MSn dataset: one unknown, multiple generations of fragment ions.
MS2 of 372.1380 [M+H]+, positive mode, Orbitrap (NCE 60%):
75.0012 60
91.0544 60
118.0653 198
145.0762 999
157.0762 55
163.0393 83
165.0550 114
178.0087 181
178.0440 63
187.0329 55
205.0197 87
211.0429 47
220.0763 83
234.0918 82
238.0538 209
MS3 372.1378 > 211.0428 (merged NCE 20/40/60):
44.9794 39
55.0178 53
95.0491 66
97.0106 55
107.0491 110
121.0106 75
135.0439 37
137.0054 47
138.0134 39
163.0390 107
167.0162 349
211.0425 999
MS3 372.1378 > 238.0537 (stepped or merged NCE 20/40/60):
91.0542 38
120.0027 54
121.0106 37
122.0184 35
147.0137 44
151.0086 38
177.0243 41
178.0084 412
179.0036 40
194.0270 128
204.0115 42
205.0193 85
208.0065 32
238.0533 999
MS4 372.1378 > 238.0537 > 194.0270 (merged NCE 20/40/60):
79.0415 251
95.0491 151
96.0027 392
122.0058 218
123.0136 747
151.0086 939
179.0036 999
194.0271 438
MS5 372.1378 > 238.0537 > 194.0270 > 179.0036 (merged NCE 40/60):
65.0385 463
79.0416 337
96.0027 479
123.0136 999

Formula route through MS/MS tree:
C19H22N3O3S+ -(C8H10N2)-> C11H12NO3S+ -(C2H4O)-> C9H8NO2S+ -(CH3)-> C8H5NO2S+
{"formula": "C19H21N3O3S", "class": "Anisoles", "smiles": "COc1cc(C2CC(c3ccccc3)=NN2C(N)=S)cc(OC)c1OC"}
